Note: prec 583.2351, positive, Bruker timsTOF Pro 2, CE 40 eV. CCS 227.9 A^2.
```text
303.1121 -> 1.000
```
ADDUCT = [2M+Na]+
FORMULA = C14H17FN2O3
FRAGMENTS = 303.1121 C14H17FN2NaO3+
